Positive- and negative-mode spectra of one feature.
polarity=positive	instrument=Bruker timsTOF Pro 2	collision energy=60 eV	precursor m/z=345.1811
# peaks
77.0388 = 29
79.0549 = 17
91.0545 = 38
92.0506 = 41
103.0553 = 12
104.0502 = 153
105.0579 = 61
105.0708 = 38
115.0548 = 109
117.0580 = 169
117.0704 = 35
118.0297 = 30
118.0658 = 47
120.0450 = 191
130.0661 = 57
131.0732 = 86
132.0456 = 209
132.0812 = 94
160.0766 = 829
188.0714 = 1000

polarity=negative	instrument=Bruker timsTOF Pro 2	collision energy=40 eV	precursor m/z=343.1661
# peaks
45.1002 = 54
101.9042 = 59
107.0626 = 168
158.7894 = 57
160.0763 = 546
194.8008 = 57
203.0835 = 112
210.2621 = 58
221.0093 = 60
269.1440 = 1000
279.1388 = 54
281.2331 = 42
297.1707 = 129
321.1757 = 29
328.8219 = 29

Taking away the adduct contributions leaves 344.1738 from 345.1811 as [M+H]+, 344.1734 from 343.1661 as [M-H]-.
Candidate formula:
C19H24N2O4
Note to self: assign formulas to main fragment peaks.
from the [M+H]+ precursor, 188.0714 C11H10NO2+, 160.0766 C10H10NO+, 132.0456 C8H6NO+, 120.0450 C7H6NO+, 117.0580 C8H7N+
Output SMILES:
O=C(O)CCC1CCCCN1C(=O)c1ccc(N2CCCC2=O)cc1
